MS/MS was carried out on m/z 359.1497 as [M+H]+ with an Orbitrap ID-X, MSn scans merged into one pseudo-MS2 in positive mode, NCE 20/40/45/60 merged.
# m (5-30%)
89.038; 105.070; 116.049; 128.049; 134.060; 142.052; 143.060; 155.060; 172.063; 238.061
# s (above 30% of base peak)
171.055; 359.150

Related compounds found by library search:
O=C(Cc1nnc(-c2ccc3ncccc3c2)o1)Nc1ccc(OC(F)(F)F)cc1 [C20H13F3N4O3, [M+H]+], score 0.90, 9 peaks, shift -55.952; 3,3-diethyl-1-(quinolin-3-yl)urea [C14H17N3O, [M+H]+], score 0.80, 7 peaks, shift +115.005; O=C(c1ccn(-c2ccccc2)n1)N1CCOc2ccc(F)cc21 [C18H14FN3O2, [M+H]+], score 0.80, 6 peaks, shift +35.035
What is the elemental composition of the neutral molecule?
C21H18N4O2
Write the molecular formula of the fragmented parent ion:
C21H19N4O2+
Which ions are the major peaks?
238.061 C13H8N3O2+, 128.049 C9H6N+, 105.070 C8H9+, 89.038 C7H5+
What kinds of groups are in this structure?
amide; benzene ring; pyridine
SMILES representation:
O=C(Cc1nnc(-c2ccc3ncccc3c2)o1)NCCc1ccccc1
